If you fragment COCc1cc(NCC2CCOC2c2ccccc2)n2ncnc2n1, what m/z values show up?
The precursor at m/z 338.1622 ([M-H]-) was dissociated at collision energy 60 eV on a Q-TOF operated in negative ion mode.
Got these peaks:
(82.029, 31%) / (83.037, 85%) / (92.027, 5%) / (93.022, 10%) / (106.042, 11%) / (107.038, 12%) / (108.045, 11%) / (108.050, 6%) / (132.033, 6%) / (134.047, 100%) /
(135.031, 61%) / (136.039, 89%) / (147.030, 6%) / (159.056, 5%) / (160.064, 13%) / (162.042, 11%) / (163.051, 79%) / (163.062, 39%) / (178.073, 32%) / (190.072, 37%)
Collision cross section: 186.4
